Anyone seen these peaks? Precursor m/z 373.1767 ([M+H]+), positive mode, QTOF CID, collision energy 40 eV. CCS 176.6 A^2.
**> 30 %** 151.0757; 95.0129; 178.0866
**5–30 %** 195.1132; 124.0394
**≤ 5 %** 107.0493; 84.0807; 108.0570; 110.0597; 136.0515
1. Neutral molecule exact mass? 372.1685
2. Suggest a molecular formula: C20H24N2O5
3. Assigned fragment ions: 195.1132 C10H15N2O2+, 178.0866 C10H12NO2+, 151.0757 C9H11O2+, 124.0394 C6H6NO2+, 107.0493 C7H7O+, 95.0129 C5H3O2+
4. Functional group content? amide, methoxy, benzene ring, piperidine, furan
5. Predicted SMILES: COc1ccc(CC(=O)NC2CCN(C(=O)c3ccoc3)CC2)cc1OC
